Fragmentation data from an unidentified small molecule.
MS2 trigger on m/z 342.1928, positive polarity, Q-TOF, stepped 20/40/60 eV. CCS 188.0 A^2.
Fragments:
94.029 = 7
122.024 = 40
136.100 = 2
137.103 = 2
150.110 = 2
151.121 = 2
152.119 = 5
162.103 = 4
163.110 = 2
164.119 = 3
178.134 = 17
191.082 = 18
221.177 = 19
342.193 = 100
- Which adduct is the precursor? [M+H]+
- What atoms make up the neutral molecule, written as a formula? C18H23N5O2
- Putative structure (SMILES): Cc1cc(N2CCN(C(=O)c3ccc(O)nc3)CC2)nc(C(C)C)n1
